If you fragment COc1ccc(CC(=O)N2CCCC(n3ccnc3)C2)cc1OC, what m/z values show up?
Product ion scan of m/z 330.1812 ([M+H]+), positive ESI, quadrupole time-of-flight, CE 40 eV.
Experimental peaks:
84.082 [999] <C5H10N+>,
151.076 [322] <C9H11O2+>,
262.145 [51] <C15H20NO3+>
